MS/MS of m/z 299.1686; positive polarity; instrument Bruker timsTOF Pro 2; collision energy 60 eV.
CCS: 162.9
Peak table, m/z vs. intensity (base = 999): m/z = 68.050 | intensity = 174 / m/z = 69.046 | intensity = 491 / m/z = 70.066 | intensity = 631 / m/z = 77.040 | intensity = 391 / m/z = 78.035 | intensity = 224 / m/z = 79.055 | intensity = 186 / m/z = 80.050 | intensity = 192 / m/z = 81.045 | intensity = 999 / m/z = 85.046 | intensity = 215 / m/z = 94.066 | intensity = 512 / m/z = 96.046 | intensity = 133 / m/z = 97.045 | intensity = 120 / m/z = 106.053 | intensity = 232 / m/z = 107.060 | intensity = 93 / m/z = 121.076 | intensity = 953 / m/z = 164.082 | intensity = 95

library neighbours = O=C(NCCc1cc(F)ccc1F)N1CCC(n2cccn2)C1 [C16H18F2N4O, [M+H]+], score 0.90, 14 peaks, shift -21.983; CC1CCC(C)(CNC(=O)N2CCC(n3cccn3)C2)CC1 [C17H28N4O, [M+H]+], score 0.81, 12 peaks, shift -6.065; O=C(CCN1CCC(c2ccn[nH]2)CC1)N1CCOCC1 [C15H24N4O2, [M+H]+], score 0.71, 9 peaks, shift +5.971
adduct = [M+H]+
neutral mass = 298.1605
formula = C14H20F2N4O
diagnostic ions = 70.066 = pyrrolinium (proline/pyrrolidine immonium)
smiles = C1CCC(CNC(=O)N2CCC(n3cccn3)C2)C1(F)F
name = N-[(2,2-difluorocyclopentyl)methyl]-3-(1H-pyrazol-1-yl)pyrrolidine-1-carboxamide
